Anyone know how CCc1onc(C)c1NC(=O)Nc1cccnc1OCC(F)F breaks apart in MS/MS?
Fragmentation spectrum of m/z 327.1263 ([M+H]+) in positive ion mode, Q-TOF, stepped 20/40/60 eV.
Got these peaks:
# m/z, Intensität (%)
327.127, 100.0
201.047, 93.4
110.055, 63.1
137.035, 41.5
127.087, 31.9
136.027, 28.6
100.076, 14.3
119.024, 14.2
CCS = 171.6
